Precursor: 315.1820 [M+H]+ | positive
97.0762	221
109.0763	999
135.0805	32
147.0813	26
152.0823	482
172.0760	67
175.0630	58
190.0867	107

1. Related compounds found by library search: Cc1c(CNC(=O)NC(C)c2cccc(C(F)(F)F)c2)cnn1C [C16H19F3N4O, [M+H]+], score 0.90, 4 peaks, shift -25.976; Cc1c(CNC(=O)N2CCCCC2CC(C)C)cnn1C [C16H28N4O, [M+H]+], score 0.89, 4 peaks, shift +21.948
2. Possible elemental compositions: C10H22N10S (-0.8 ppm), C17H22N4O2 (+1.4 ppm), C17H30OS2 (+2.9 ppm), C10H19FN10O (+6.3 ppm); 28 CHNOPSFCl formulas within 10 ppm
3. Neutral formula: C17H22N4O2
4. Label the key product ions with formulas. 190.0867 C11H12NO2+; 172.0760 C11H10NO+; 152.0823 C7H10N3O+; 135.0805 C9H11O+; 109.0763 C6H9N2+; 97.0762 C5H9N2+
5. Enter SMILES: COc1ccc2c(c1)CN(C(=O)NCc1cnn(C)c1C)CC2
6. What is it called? N-[(1,5-dimethyl-1H-pyrazol-4-yl)methyl]-7-methoxy-1,2,3,4-tetrahydroisoquinoline-2-carboxamide
7. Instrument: Bruker timsTOF Pro 2
8. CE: 40 eV
9. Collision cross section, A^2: 176.9
